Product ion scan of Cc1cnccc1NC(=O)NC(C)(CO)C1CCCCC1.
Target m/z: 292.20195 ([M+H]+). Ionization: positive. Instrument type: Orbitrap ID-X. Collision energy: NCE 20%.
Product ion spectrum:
Tall, >30%: 109.07591
Medium, 5-30%: 135.05531; 152.08188; 158.15408; 292.20337
